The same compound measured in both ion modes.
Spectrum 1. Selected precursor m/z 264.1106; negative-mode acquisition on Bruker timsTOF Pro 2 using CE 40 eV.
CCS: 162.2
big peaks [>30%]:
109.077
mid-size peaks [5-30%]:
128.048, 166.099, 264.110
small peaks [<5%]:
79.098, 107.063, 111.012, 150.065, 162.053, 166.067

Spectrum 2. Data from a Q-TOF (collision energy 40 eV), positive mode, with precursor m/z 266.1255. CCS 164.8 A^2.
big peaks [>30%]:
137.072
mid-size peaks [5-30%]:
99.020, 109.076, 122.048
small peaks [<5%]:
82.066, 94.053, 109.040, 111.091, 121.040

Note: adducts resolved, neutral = 265.1179 from 264.1106 as [M-H]-, 265.1182 from 266.1255 as [M+H]+.
Q: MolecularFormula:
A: C11H15N5O3
Q: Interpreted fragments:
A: from the [M+H]+ precursor, 137.072 C7H9N2O+; 109.076 C6H9N2+; 99.020 C3H3N2O2+
Q: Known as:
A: 5-ethyl-N-[(5-hydroxy-1,2,4-oxadiazol-3-yl)methyl]-N,1-dimethyl-1H-pyrazole-4-carboxamide
Q: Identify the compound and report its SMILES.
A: c1(O)nc(CN(C)C(=O)c2cnn(C)c2CC)no1
